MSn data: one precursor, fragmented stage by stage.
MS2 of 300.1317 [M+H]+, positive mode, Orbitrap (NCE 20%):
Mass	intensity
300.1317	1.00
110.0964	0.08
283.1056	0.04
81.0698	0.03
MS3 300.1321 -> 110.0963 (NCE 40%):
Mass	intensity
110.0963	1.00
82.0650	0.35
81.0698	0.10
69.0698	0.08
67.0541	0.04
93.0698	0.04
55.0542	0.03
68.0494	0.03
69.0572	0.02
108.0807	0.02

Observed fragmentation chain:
C14H17F3N3O+ -(C7H5F3N2O)-> C7H12N+
1. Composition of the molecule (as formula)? C14H16F3N3O
2. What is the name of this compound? N-{octahydrocyclopenta[b]pyrrol-3a-yl}-4-(trifluoromethyl)pyridine-2-carboxamide
3. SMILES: O=C(NC12CCCC1NCC2)c1cc(C(F)(F)F)ccn1
